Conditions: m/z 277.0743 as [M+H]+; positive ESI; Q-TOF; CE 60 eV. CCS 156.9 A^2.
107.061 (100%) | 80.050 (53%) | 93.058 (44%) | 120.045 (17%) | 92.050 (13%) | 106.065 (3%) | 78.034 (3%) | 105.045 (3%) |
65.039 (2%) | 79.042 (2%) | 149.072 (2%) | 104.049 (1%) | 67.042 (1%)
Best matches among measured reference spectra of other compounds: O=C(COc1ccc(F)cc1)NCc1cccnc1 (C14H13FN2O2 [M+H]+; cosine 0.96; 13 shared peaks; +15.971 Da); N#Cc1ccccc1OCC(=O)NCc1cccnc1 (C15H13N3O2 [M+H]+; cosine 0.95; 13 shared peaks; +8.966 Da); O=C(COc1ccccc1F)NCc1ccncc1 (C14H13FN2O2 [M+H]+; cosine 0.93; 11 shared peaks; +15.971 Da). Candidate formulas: C14H13ClN2O2 (+1.7 ppm), C11H14ClFN2O3 (-2.4 ppm), C8H14F2O8 (+4.9 ppm), C12H9F5N2 (-5.7 ppm), C9H13FN4O3S (-8.0 ppm); 46 CHNOPSFCl formulas within 10 ppm. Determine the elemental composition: C14H13ClN2O2. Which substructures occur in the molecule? amide, benzene ring, pyridine, aryl chloride. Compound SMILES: c1(OCC(=O)NCc2cccnc2)ccc(Cl)cc1.
